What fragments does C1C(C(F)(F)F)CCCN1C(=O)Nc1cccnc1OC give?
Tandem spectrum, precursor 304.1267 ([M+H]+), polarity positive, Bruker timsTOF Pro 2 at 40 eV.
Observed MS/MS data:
(151.051;100) (136.028;44) (123.056;10) (119.025;4) (154.085;3) (95.061;3) (92.037;3)
